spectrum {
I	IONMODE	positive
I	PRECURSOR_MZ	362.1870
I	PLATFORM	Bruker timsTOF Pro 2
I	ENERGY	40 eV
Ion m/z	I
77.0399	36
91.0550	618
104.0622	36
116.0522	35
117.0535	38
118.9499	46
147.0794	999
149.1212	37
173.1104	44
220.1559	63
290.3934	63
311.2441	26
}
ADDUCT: [M+H]+
FORMULA: C22H23N3O2
SMILES: C=CCN(Cc1cccc(C#N)c1)C(=O)NC1CC(C)Oc2ccccc21
